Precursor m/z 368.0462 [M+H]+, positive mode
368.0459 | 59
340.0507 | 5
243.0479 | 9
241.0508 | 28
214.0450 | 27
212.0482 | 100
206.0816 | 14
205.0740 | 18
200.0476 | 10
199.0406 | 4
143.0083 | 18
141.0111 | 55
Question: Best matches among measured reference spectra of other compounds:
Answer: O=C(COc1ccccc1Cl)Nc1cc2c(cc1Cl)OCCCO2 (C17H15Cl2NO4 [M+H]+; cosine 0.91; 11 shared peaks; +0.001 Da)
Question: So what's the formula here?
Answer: C17H15Cl2NO4
Question: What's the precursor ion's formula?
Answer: C17H16Cl2NO4+
Question: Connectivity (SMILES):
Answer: O=C(COc1ccc(Cl)cc1)Nc1cc2c(cc1Cl)OCCCO2
Question: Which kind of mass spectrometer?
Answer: Bruker timsTOF Pro 2
Question: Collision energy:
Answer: 20 eV
Question: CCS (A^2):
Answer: 188.2
